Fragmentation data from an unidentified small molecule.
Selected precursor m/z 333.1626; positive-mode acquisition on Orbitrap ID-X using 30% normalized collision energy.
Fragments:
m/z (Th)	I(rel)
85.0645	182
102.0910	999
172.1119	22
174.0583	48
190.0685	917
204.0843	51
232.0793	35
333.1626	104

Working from [M+H]+: M = 333.1626 - 1.0073 = 332.1553 Da.
Searched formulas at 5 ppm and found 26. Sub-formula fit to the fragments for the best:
C8H22F2N8O2S -0.4 ppm, 100%
C18H24N2O2S -1.6 ppm, 100%
C9H26FN6O2PS -1.9 ppm, 100%
C11H21FN8OS +3.1 ppm, 98%
C9H23F2N6O3P +4.8 ppm, 98%
Result: C18H24N2O2S (-1.6 ppm, RDBE 8). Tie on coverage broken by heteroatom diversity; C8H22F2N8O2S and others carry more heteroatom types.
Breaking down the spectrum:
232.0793 C13H14NOS+, loss of C5H11NO
204.0843 C12H14NS+, loss of C6H11NO2
190.0685 C11H12NS+, loss of C7H13NO2
174.0583 C7H12NO2S+, loss of C11H13N
102.0910 C5H12NO+, loss of C13H13NOS
85.0645 C5H9O+, loss of C13H16N2OS
Substructures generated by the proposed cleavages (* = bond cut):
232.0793 *C(=O)CSc1cn(CCC)c2ccccc12
204.0843 *CSc1cn(CCC)c2ccccc12
190.0685 *Sc1cn(CCC)c2ccccc12
174.0583 *SCC(=O)NCC1CCCO1
Result: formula C18H24N2O2S, SMILES CCCn1cc(SCC(=O)NCC2CCCO2)c2ccccc21
